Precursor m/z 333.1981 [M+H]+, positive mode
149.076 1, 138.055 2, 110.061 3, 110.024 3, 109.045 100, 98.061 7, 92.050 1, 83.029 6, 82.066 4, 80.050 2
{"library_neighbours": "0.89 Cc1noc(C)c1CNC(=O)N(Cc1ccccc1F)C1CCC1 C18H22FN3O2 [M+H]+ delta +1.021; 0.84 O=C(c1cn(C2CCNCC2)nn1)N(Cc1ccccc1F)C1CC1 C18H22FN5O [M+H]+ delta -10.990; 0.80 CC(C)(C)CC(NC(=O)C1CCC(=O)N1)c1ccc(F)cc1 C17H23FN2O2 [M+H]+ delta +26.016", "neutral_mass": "332.1900", "formula": "C19H25FN2O2", "fragments": "109.045 C7H6F+; 98.061 C5H8NO+; 82.066 C5H8N+", "diagnostic_ions": "109.045 = fluorobenzyl", "groups": "amide; benzene ring; aryl fluoride", "smiles": "CC(CCc1cccc(F)c1)NC(=O)C1(C(=O)NC2CC2)CCC1", "instrument": "Bruker timsTOF Pro 2", "collision_energy": "60 eV", "ccs": "173.0"}
